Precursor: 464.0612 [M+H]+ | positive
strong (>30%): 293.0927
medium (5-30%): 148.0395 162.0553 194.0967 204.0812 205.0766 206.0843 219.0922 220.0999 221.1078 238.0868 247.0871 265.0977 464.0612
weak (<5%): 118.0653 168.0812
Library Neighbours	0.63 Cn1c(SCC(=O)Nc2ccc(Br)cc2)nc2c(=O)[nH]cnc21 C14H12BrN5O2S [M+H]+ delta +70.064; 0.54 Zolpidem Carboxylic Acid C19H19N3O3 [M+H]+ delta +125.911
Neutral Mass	463.0532
Formula	C23H18BrN3O3
Fragments	293.0927 C17H13N2O3+; 265.0977 C16H13N2O2+; 238.0868 C15H12NO2+
Smiles	Cc1cc(C=C(C#N)C(=O)Nc2cccc(Br)c2)c(C)n1-c1ccc(C(=O)O)cc1
Instrument	Orbitrap ID-X
Collision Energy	NCE 20/30/60 merged
